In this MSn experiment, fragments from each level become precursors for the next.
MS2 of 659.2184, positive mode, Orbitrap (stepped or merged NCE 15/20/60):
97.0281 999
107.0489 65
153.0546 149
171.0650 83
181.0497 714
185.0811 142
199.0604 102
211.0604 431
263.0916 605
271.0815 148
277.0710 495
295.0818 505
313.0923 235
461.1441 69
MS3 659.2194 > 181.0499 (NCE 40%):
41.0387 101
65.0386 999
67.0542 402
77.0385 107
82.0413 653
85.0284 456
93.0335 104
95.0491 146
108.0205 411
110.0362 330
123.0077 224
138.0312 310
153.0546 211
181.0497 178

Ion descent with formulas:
C29H39O17+ -(C20H30O13)-> C9H9O4+
{"adduct": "[M+H]+", "formula": "C29H38O17", "smiles": "O1CC(O)(COC(=O)c2cc(OC)c(O)c(OC)c2)C(O)C1OCC1OC(Oc2c(OC)cc(CO)cc2OC)C(O)C(O)C1O"}
